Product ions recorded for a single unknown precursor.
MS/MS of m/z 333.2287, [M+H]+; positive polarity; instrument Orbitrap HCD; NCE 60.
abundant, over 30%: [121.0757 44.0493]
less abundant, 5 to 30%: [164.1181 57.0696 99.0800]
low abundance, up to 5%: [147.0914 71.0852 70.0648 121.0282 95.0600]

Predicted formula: C18H28N4O2
Resolved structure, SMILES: CC(NC(=O)CC(C)(C)C)C(=O)N1CCN(c2ccccn2)CC1
Name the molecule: 3,3-DIMETHYL-N-{1-OXO-1-[4-(PYRIDIN-2-YL)PIPERAZIN-1-YL]PROPAN-2-YL}BUTANAMIDE
